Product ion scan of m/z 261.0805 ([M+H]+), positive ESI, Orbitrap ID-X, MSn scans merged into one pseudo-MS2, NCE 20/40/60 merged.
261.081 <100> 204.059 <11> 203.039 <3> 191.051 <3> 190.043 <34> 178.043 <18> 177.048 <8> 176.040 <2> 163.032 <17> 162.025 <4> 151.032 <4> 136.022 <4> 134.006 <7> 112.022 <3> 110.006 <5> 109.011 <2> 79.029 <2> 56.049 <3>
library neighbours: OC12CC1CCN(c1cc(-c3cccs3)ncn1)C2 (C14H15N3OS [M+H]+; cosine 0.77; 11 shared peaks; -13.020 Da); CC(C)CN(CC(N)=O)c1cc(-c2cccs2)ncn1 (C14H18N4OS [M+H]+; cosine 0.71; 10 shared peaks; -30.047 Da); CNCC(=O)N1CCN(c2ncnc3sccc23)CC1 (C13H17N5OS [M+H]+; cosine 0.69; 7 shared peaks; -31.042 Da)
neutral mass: 260.0732
formula: C12H12N4OS
fragments: 190.043 C9H8N3S+; 178.043 C8H8N3S+; 163.032 C8H7N2S+
smiles: O=C1CN(c2cc(-c3cccs3)ncn2)CCN1
name: 4-[6-(thiophen-2-yl)pyrimidin-4-yl]piperazin-2-one
